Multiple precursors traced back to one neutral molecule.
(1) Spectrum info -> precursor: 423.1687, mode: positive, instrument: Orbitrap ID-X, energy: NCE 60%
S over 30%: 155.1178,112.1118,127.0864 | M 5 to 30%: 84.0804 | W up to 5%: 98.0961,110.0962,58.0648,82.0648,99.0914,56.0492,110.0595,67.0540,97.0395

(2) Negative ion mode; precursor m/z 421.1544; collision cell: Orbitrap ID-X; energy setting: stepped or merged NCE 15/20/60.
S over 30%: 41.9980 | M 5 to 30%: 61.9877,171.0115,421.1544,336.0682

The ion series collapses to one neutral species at 422.1614 from 423.1687 as [M+H]+, 422.1617 from 421.1544 as [M-H]-.
Predicted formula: C19H26N4O5S
Major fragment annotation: from the [M+H]+ precursor, 155.1178 C8H15N2O+; 127.0864 C6H11N2O+; 112.1118 C7H14N+; 98.0961 C6H12N+; 84.0804 C5H10N+
SMILES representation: S(=O)(=O)(CCc1noc(C(=O)NCC2CCCN2CC)n1)c1ccc(OC)cc1
Chemical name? N-[(1-ETHYLPYRROLIDIN-2-YL)METHYL]-3-[2-(4-METHOXYBENZENESULFONYL)ETHYL]-1,2,4-OXADIAZOLE-5-CARBOXAMIDE
